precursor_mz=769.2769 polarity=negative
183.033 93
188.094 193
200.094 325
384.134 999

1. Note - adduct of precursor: [2M-H]-
2. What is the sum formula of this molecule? C18H20ClN7O
3. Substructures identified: amide; aniline nitrogen; benzene ring; pyrazole; aryl chloride
4. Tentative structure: CCc1nnc(C2CN(C(=O)c3ccc(Cl)cc3NC)Cc3c[nH]nc32)[nH]1
5. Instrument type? Bruker timsTOF Pro 2
6. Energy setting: 20/40/60 eV combined
7. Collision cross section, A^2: 281.5
